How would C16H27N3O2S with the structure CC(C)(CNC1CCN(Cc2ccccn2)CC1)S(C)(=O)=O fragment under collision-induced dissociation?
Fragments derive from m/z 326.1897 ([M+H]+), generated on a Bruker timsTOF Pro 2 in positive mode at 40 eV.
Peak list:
68.050:6[C4H6N+] 82.065:6[C5H8N+] 83.073:13[C5H9N+] 92.050:21[C6H6N+] 94.065:4[C6H8N+] 106.066:3[C7H8N+] 121.077:83[C7H9N2+] 130.066:4[C9H8N+] 132.082:7[C9H10N+] 133.076:6[C8H9N2+] 134.097:5[C9H12N+] 144.082:12[C10H10N+] 146.093:14 147.093:8[C9H11N2+] 158.097:7[C11H12N+] 175.124:100[C11H15N2+]
